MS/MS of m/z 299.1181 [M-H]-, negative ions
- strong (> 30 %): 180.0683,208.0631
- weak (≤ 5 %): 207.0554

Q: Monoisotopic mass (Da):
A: 300.1263
Q: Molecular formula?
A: C20H16N2O
Q: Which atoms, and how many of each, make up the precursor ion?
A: C20H15N2O-
Q: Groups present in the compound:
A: benzene ring, imidazole
Q: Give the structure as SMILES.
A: c1(OCc2ccccc2)ccc(-c2nc3ccccc3[nH]2)cc1
Q: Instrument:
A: Orbitrap ID-X
Q: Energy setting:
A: NCE 60
